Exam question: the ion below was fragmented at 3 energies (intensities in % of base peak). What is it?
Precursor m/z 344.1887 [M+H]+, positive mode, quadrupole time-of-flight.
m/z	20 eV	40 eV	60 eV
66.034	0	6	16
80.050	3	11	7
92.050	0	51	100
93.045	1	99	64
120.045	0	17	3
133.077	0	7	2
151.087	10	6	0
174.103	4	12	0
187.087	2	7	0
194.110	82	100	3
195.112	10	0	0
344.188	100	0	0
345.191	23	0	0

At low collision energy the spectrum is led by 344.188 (C18H23FN5O+); at high energy, 92.050 (C6H6N+) takes over.
Fragmentation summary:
194.110 C10H13FN3+, 151.087 C8H11N2O+, 120.045 C7H6NO+, 93.045 C5H5N2+, 92.050 C6H6N+, 80.050 C5H6N+, 66.034 C4H4N+
Chemical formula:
C18H22FN5O
Name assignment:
N-{[(2S,4S)-4-fluoro-1-[(pyrimidin-5-yl)methyl]pyrrolidin-2-yl]methyl}-N,3-dimethylpyridine-2-carboxamide
2D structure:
Cc1cccnc1C(=O)N(C)CC1CC(F)CN1Cc1cncnc1
